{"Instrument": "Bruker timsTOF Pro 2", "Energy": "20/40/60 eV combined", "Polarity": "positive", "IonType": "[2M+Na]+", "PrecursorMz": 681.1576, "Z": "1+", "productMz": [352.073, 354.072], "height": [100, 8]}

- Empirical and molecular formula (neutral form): C16H15N3O3S
